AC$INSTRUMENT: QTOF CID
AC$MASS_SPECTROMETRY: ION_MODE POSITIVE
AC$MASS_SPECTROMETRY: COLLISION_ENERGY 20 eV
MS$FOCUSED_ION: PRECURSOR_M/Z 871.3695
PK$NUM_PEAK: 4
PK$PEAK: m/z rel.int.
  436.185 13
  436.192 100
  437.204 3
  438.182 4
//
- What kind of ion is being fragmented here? [2M+H]+
- Elemental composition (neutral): C21H29N3O5S
